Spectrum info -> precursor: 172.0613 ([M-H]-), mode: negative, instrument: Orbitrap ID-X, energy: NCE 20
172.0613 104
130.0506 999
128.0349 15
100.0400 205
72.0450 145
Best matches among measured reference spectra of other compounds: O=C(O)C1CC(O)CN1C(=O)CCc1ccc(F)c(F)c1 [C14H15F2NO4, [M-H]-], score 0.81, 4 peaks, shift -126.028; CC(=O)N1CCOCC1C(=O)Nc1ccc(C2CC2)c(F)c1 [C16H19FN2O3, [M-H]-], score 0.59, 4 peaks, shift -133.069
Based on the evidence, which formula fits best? C7H11NO4
From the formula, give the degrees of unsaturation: 3
Deduced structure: CC(=O)N1CC(O)CC1C(=O)O
